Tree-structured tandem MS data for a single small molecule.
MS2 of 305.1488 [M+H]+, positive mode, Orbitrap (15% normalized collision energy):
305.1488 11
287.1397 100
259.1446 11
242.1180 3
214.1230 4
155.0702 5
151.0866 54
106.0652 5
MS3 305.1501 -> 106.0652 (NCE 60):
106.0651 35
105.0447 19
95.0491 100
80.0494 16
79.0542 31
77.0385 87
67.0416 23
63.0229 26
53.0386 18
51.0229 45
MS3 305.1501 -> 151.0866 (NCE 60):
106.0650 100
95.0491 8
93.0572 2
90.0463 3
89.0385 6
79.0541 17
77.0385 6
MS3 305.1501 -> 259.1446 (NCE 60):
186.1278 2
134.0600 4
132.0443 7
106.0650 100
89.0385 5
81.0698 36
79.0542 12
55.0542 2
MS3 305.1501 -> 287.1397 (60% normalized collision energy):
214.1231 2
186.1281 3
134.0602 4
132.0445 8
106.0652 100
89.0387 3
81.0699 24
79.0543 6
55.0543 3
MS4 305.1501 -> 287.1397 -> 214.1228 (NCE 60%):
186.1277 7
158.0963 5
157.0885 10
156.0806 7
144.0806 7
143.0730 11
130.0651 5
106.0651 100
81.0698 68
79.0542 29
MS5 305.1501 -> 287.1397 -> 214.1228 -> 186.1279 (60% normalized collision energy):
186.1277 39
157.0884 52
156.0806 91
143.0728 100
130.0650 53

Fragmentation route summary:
C16H21N2O4+ -(C9H13NO4)-> C7H8N+
C16H21N2O4+ -(C8H10O3)-> C8H11N2O+
C16H21N2O4+ -(CH2O2)-> C15H19N2O2+
C16H21N2O4+ -(H2O)-> C16H19N2O3+ -(C2H3NO2)-> C14H16NO+ -(CO)-> C13H16N+
FORMULA: C16H20N2O4
SMILES: c1(CC(N)=O)ccc(NC(=O)C2CCCC(C(=O)O)C2)cc1
